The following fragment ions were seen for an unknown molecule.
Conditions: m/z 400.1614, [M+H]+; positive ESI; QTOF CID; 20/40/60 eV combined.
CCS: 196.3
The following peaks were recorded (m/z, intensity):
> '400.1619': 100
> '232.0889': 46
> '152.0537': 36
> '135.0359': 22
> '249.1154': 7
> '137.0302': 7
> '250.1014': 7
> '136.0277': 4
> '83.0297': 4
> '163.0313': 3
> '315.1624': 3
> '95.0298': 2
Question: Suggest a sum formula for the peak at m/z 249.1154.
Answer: C12H14FN4O+
Question: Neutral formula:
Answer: C20H22FN5OS
Question: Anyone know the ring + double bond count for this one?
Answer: 12
Question: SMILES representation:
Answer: CCCc1nc(C(=O)N2CCCC(c3nccs3)C2)nn1-c1ccccc1F
